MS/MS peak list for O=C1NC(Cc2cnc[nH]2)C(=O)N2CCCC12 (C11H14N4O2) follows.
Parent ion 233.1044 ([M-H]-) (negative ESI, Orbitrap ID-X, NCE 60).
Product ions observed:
+++ [30-100%]: 41.9981 [CNO-], 67.0297 [C3H3N2-], 125.0351 [C5H5N2O2-], 153.0665 [C7H9N2O2-]
++ [5-30%]: 81.0454 [C4H5N2-], 84.0087 [C3H2NO2-], 97.0402 [C4H5N2O-]
